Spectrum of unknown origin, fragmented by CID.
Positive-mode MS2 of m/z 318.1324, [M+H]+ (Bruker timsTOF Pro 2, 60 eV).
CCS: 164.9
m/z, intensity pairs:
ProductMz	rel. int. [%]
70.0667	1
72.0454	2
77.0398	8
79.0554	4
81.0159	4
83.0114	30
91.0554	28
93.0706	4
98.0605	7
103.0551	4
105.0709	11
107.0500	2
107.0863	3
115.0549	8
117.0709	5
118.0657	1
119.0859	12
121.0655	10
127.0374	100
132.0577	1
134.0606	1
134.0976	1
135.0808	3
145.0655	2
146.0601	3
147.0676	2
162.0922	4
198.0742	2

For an [M+H]+ ion, the uncharged species has mass 318.1324 - 1.0073 = 317.1251 Da.
Taking C15H18F3NO3 from the 45 candidates at 10 ppm (+3.9 ppm error, RDBE 6).
Subformula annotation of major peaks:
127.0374 C4H6F3O+, loss of C11H13NO2
119.0859 C9H11+, loss of C6H8F3NO3
98.0605 C5H8NO+, loss of C10H11F3O2
91.0554 C4H8FO+, loss of C11H11F2NO2
83.0114 C2H2F3+, loss of C13H17NO3
Observed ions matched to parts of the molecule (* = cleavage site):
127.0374 *C(C)OCC(F)(F)F
83.0114 *CC(F)(F)F
Output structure Cc1ccc2c(c1)CN(C(=O)C(C)OCC(F)(F)F)CCO2, formula C15H18F3NO3.
Similar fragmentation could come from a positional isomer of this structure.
